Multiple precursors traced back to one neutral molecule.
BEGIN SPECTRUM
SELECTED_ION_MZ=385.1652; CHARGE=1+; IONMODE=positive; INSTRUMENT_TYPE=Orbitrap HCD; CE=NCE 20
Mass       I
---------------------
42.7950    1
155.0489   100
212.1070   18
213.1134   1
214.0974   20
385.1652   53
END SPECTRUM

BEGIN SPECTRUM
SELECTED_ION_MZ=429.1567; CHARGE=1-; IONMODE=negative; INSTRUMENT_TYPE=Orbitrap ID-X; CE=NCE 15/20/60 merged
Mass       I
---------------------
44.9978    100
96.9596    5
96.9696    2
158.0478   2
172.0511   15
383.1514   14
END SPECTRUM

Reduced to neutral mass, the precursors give 384.1579 from 385.1652 as [M+H]+; 384.1585 from 429.1567 as [M+HCOO]-.
{"formula": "C23H20N4O2", "fragments": "from the [M+HCOO]- precursor, 383.1514 C23H19N4O2-; 172.0511 C9H6N3O-", "smiles": "O=C(NCCCn1nc(-c2ccncc2)ccc1=O)c1ccc2ccccc2c1"}
